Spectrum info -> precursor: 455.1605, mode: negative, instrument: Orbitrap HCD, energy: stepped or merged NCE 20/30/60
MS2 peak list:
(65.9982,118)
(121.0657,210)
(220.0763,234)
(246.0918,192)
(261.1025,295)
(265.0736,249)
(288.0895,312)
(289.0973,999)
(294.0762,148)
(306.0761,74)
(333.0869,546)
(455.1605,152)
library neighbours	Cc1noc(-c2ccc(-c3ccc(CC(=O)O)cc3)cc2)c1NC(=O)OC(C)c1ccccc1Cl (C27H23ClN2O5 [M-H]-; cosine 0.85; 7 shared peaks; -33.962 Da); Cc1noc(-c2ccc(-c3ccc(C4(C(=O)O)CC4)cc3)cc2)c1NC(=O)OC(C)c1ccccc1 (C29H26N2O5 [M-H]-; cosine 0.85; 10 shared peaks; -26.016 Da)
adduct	[M-H]-
candidate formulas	C27H24N2O5 (-1.6 ppm), C17H34Cl2N6S2 (+3.1 ppm), C13H29F4N6O3PS (-3.9 ppm); 126 CHNOPSFCl formulas within 5 ppm
formula	C27H24N2O5
precursor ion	C27H23N2O5-
class	Benzene and substituted derivatives / Biphenyls and derivatives
smiles	Cc1noc(-c2ccc(-c3ccc(CC(=O)O)cc3)cc2)c1NC(=O)OC(C)c1ccccc1
